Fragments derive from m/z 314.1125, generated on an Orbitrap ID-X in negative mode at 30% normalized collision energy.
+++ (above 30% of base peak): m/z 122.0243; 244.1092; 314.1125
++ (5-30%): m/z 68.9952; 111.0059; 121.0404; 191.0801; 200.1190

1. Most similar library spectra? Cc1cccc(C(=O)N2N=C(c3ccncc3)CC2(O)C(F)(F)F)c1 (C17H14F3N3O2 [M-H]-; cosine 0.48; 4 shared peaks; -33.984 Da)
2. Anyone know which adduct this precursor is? [M-H]-
3. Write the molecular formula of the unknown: C14H16F3N3O2
4. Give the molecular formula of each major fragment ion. 244.1092 C13H14N3O2-; 200.1190 C12H14N3-; 191.0801 C8H10F3N2-; 121.0404 C6H5N2O-; 111.0059 C3H2F3O-
5. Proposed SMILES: CC(C)CC1=NN(C(=O)c2ccncc2)C(O)(C(F)(F)F)C1
